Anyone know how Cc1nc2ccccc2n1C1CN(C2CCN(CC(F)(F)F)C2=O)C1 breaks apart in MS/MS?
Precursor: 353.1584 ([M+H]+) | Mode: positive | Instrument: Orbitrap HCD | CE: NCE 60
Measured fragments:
42.0337 (19),
82.0649 (100),
84.0805 (84),
94.0649 (43),
110.0210 (23),
112.0367 (24),
138.0524 (18),
146.0411 (27),
152.0680 (37),
164.0318 (27),
166.0474 (46),
193.0947 (42)
